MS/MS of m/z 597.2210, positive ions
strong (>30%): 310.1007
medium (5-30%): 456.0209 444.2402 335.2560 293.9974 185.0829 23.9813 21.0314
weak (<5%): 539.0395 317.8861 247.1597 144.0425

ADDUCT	[2M+Na]+
NEUTRAL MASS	287.1158
FORMULA	C16H17NO4
SMILES	C1C(O)CN(C(=O)c2ccco2)C1c1cccc(OC)c1
NAME	1-(furan-2-carbonyl)-5-(3-methoxyphenyl)pyrrolidin-3-ol
INSTRUMENT	Bruker timsTOF Pro 2
COLLISION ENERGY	60 eV
CCS	233.9
